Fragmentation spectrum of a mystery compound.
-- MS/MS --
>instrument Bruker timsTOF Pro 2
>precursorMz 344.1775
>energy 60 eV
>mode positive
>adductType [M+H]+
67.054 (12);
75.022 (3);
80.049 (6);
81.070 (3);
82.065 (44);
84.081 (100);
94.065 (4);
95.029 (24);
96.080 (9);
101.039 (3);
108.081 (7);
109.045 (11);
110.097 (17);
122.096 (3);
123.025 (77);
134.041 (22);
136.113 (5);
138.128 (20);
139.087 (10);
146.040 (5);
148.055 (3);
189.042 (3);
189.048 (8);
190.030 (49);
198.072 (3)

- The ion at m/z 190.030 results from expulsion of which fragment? C9H18N2
- Substructure-indicative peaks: 109.045 = fluorobenzyl, 84.081 = tetrahydropyridinium (piperidine type)
- Composition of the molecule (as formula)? C19H22FN3O2
- In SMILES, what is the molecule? O=C(NC1CCN(CC2CC2)CC1)c1cc(-c2ccc(F)cc2)on1
